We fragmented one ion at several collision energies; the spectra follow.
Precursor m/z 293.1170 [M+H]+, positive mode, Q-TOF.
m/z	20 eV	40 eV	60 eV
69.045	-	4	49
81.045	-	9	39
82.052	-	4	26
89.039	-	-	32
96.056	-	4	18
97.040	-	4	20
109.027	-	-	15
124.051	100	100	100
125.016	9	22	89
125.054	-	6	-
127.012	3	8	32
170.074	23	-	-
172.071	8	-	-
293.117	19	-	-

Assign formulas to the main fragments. 170.074 C9H13ClN+; 125.016 C7H6Cl+; 124.051 C5H6N3O+; 97.040 C4H5N2O+; 96.056 C4H6N3+; 89.039 C7H5+; 82.052 C4H6N2+; 81.045 C4H5N2+. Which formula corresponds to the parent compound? C14H17ClN4O. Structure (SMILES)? c1(CN(CC)C(=O)Nc2cnn(C)c2)cccc(Cl)c1. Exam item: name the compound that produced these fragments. 1-[(3-chlorophenyl)methyl]-1-ethyl-3-(1-methyl-1H-pyrazol-4-yl)urea.
